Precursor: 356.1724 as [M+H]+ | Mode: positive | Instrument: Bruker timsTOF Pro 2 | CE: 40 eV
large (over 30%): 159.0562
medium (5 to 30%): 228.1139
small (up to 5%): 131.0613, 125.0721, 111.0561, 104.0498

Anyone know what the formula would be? C18H21N5O3. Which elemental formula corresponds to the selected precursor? C18H22N5O3+. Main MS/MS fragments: 228.1139 C13H14N3O+, 159.0562 C9H7N2O+. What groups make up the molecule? amide, alcohol, pyridine, pyrrolidine, pyrazole. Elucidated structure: CCn1cc(OC2CN(C(=O)c3cnn4ccc(C)cc34)CC2O)cn1. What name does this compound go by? (3R,4R)-4-[(1-ethyl-1H-pyrazol-4-yl)oxy]-1-{5-methylpyrazolo[1,5-a]pyridine-3-carbonyl}pyrrolidin-3-ol.
